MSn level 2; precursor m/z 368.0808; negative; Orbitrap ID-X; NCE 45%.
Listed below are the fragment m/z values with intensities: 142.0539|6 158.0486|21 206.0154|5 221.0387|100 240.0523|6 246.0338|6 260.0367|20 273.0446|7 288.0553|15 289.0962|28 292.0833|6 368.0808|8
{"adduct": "[M-H]-", "neutral_mass": "369.0896", "precursor_ion": "C17H14N5O3S-", "fragments": "289.0962 C16H11N5O-; 288.0553 C12H10N5O2S-; 273.0446 C12H9N4O2S-", "formula": "C17H15N5O3S", "rdbe": "13", "class": "Triazolopyrimidines", "groups": "aniline nitrogen; benzene ring; furan; pyrimidine", "smiles": "CS(=O)(=O)c1ccc(-c2cnc(NCc3ccco3)n3cnnc23)cc1"}
